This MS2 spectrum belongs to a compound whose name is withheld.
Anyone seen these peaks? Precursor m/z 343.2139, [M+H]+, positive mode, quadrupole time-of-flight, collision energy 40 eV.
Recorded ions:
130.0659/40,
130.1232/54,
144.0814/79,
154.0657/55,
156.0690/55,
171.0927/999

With [M+H]+ as the ion type, we get M = 343.2139 - 1.0073 = 342.2066.
Of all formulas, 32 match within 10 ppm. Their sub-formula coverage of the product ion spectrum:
C10H28FN8O2P +2.7 ppm, 85%
C19H26N4O2 +3.1 ppm, 100%
C9H24F2N10O2 +4.2 ppm, 93%
C14H24F2N8 -7.5 ppm, 18%
C24H26N2 -8.7 ppm, 96%
Anyone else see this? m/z 130.1232 fits C7H16NO+ from C19H26N4O2 but nothing from C24H26N2.
Fragments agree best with C19H26N4O2, which has 9 rings plus double bonds and a +3.1 ppm error.
Major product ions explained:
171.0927 C11H11N2+, loss of C8H16N2O2
156.0690 C10H8N2+, loss of C9H19N2O2
154.0657 C11H8N+, loss of C8H19N3O2
130.1232 C7H16NO+, loss of C12H11N3O
We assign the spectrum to 3-{[2-(3-methyl-1H-pyrazol-1-yl)phenyl]methyl}-1-[2-(oxan-2-yl)ethyl]urea, formula C19H26N4O2, SMILES N(CCC1CCCCO1)C(=O)NCc1ccccc1-n1ccc(C)n1.
